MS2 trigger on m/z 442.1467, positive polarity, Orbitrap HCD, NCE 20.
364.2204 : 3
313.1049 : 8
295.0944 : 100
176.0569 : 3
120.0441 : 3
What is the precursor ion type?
[M+H]+
Q: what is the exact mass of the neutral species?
441.1397
Formula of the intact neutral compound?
C19H19N7O6
MS2 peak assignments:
295.0944 C14H11N6O2+
Natural-product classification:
Alkaloids; Pseudoalkaloids
Library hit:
2-((4-((2-Amino-4-Oxo-1H-Pteridin-6-Yl)Methylamino)Benzoyl)Amino)Pentanedioic Acid
Give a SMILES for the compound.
n1c(N)[nH]c2ncc(CNc3ccc(C(=O)NC(CCC(=O)O)C(=O)O)cc3)nc2c1=O
Organisms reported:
Arabidopsis thaliana, Angelica sinensis and 3 more
